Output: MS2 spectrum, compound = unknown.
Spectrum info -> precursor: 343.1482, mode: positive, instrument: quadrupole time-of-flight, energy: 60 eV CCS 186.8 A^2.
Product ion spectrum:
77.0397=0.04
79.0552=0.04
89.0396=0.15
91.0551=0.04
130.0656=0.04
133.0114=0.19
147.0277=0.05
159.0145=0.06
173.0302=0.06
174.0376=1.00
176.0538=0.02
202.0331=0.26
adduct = [M+H]+
neutral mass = 342.1402
precursor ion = C19H23N2O2S+
fragments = 202.0331 C11H8NOS+, 174.0376 C10H8NS+, 173.0302 C10H7NS+, 159.0145 C9H5NS+, 89.0396 C7H5+
diagnostic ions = 77.0397 = phenyl
formula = C19H22N2O2S
rdbe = 10
groups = amide, alcohol, benzene ring, piperidine, thiazole
smiles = Cc1nc(-c2ccc(C(=O)N3CCC(O)CC34CCC4)cc2)cs1
name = 5-[4-(2-methyl-1,3-thiazol-4-yl)benzoyl]-5-azaspiro[3.5]nonan-8-ol
